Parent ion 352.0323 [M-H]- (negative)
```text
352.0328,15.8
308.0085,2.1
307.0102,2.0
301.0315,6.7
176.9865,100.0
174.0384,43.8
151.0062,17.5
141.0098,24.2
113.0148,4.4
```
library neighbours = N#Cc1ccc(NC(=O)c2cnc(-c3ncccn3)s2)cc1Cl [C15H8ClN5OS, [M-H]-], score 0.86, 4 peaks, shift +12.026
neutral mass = 353.0390
formula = C18H12ClN3OS
fragments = 301.0315 C17H7N3OS-; 176.9865 C8H2ClN2O-; 174.0384 C10H8NS-; 151.0062 C7H4ClN2-; 141.0098 C8HN2O-
groups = amide; nitrile; benzene ring; pyridine; thiophene; aryl chloride
smiles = Cc1nc(-c2cccs2)ccc1C(=O)Nc1ccc(Cl)c(C#N)c1
instrument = Bruker timsTOF Pro 2
collision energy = 40 eV
ccs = 185.7
